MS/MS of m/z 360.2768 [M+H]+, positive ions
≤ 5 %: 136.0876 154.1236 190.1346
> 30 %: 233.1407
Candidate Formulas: C19H38ClN3O (-2.3 ppm), C20H33N5O (+2.8 ppm), C20H41NS2 (+4.1 ppm); 8 CHNOPSFCl formulas within 10 ppm
Formula: C20H33N5O
Precursor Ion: C20H34N5O+
Fragments: 233.1407 C12H17N4O+, 190.1346 C11H16N3+, 154.1236 C9H16NO+
Rdbe: 7
Smiles: CCCC1CCCCN1C(=O)NC1CCN(c2cc(CC)ncn2)CC1
Instrument: Bruker timsTOF Pro 2
Collision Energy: 40 eV
Ccs: 198.7
